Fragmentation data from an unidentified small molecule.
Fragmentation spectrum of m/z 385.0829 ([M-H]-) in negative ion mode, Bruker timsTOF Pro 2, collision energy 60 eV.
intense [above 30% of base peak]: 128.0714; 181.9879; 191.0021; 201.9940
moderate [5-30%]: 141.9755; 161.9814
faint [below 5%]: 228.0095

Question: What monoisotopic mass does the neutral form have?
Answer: 386.0912
Question: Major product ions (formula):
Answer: 201.9940 C8H3F3NS-; 181.9879 C8H2F2NS-; 161.9814 C8HFNS-; 128.0714 C6H10NO2-
Question: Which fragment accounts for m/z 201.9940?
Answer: C8H3F3NS-
Question: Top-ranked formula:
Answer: C17H17F3N2O3S
Question: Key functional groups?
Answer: carboxylic acid; amide; benzene ring; piperidine; thiazole; trifluoromethyl
Question: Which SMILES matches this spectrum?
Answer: c1cc(C(F)(F)F)cc2nc(CCC(=O)N3CCCC(C(=O)O)C3)sc12
